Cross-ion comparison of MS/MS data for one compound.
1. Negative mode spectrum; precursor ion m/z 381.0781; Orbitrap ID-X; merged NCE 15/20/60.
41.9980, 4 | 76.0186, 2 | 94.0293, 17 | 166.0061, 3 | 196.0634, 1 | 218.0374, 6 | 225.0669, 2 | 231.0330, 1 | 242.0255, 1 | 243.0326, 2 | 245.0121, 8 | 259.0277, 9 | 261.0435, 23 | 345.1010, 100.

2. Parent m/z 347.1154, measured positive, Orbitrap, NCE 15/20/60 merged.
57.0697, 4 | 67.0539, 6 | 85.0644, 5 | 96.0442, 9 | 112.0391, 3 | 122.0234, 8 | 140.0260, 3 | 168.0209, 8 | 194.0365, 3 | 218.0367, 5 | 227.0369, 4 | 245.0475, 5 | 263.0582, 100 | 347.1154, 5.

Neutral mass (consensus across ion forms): 346.1087 from 381.0781 as [M+Cl]-; 346.1081 from 347.1154 as [M+H]+
{"formula": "C18H19ClN2O3", "fragments": "from the [M+H]+ precursor, 263.0582 C13H12ClN2O2+, 168.0209 C8H7ClNO+, 122.0234 C6H4NO2+, 96.0442 C5H6NO+, 67.0539 C5H7+", "smiles": "Cc1ccc(Cl)cc1NC(=O)c1ccc(OC2CCOCC2)nc1"}
